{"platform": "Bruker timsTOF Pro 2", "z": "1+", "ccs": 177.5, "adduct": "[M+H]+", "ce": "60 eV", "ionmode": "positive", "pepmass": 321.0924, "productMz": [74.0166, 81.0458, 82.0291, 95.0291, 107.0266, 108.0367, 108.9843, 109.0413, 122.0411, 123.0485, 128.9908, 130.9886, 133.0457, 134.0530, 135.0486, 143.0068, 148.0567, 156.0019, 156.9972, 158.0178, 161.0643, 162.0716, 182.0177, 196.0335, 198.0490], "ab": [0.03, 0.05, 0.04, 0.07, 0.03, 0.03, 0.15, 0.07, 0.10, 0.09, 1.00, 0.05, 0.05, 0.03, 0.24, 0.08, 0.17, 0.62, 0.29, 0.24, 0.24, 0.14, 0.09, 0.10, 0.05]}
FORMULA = C15H14ClFN4O
GROUPS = amide; aniline nitrogen; benzene ring; pyrrolidine; aryl fluoride; aryl chloride
SMILES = O=C(NC1CCN(c2ccc(F)c(Cl)c2)C1)c1ccnnc1
